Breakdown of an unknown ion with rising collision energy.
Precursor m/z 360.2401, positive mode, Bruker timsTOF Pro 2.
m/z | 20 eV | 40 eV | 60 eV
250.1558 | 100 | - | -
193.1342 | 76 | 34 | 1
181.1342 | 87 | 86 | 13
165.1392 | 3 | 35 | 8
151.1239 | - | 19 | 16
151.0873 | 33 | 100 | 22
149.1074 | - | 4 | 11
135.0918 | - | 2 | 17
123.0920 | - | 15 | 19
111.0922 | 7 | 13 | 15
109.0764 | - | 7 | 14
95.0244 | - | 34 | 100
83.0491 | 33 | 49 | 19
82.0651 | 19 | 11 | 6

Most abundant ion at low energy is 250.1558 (C13H20N3O2+); at high energy it is 95.0244 (C4H3N2O+).
Question: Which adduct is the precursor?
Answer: [M+H]+
Question: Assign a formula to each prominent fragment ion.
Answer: 250.1558 C13H20N3O2+, 193.1342 C11H17N2O+, 181.1342 C10H17N2O+, 165.1392 C10H17N2+, 151.1239 C9H15N2+, 151.0873 C8H11N2O+, 149.1074 C9H13N2+, 135.0918 C8H11N2+
Question: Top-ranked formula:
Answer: C19H29N5O2
Question: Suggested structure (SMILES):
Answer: Cc1nn(C)c(C)c1C1OCCC1CNC(=O)c1cnn(CC(C)C)c1
